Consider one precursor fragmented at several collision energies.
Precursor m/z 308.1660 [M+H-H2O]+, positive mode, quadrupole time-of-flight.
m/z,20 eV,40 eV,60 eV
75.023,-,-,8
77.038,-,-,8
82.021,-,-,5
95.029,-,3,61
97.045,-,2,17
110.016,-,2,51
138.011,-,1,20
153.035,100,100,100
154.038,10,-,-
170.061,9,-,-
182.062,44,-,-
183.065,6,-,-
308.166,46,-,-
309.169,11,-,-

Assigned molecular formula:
C17H24FNO4
Write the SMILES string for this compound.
c1(C(=O)NCC(C)(C)C2(O)CCOCC2)cc(F)ccc1OC
